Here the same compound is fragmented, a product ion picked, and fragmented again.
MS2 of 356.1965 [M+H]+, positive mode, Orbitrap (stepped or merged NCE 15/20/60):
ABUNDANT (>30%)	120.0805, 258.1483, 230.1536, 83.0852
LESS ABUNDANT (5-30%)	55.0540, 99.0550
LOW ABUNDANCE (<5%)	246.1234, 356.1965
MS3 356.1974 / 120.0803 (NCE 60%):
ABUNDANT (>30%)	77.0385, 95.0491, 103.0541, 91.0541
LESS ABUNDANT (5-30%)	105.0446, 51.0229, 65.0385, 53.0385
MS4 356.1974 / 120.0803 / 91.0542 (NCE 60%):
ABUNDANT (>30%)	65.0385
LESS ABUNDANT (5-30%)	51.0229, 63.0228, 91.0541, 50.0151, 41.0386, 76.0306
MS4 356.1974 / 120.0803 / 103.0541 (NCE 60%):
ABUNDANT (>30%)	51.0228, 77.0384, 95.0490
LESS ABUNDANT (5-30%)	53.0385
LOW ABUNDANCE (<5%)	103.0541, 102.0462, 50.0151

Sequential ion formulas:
C20H26N3O3+, minus C12H16N2O3 gives C8H10N+, minus CH3N gives C7H7+
C20H26N3O3+, minus C12H16N2O3 gives C8H10N+, minus H3N gives C8H7+
{"formula": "C20H25N3O3", "smiles": "Cc1cc(NC(=O)C(Cc2ccccc2)NC(=O)C2CCCCC2)no1"}
